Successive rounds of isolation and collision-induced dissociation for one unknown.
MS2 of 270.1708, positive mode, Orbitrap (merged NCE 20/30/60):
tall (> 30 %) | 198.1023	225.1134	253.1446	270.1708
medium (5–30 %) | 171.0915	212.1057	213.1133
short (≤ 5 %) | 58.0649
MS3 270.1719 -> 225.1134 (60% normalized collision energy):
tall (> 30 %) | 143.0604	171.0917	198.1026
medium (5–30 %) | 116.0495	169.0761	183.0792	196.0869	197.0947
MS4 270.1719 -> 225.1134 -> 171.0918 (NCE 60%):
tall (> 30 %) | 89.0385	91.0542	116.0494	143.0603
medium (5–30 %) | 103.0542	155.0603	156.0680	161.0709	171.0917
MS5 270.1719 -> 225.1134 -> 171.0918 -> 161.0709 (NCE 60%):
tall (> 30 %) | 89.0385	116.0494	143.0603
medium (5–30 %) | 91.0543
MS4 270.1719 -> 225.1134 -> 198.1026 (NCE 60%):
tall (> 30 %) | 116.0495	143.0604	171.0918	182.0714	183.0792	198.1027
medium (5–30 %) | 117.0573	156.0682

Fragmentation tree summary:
C15H20N5+ -(C2H7N)-> C13H13N4+ -(C2H2N2)-> C11H11N2+
C15H20N5+ -(C2H7N)-> C13H13N4+ -(CHN)-> C12H12N3+
1. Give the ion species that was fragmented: [M+H]+
2. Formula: C15H19N5
3. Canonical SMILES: Cc1ccc2nc(NCCCN)c3ncc(C)n3c2c1
